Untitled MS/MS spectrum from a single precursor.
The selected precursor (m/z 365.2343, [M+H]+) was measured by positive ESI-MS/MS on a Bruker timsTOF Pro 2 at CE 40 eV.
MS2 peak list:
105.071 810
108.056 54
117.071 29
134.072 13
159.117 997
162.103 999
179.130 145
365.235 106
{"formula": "C22H28N4O", "name": "1-(2-methylphenyl)-N-{[1-(pyridazin-3-yl)pyrrolidin-2-yl]methyl}cyclopentane-1-carboxamide", "smiles": "Cc1ccccc1C1(C(=O)NCC2CCCN2c2cccnn2)CCCC1"}
